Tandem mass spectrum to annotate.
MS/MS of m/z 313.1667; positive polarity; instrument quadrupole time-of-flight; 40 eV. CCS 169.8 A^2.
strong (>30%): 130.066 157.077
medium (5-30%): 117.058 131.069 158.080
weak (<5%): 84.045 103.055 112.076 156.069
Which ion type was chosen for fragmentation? [M+H]+. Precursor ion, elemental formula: C17H21N4O2+. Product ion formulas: 157.077 C10H9N2+; 156.069 C10H8N2+; 130.066 C9H8N+; 117.058 C8H7N+. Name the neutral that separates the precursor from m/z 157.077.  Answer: C7H12N2O2. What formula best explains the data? C17H20N4O2. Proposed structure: CCN1CC(C(=O)NCc2ccccc2-n2cccn2)CC1=O. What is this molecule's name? 1-ethyl-5-oxo-N-{[2-(1H-pyrazol-1-yl)phenyl]methyl}pyrrolidine-3-carboxamide.
